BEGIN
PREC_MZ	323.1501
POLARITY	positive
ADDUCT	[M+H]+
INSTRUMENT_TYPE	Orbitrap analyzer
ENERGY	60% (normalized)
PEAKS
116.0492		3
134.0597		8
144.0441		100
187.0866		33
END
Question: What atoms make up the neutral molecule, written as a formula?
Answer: C18H18N4O2
Question: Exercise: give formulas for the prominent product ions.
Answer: 187.0866 C11H11N2O+; 144.0441 C9H6NO+; 134.0597 C8H8NO+
Question: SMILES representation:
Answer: O=C(NCCn1cnc(C2CC2)cc1=O)c1ccc2cc[nH]c2c1
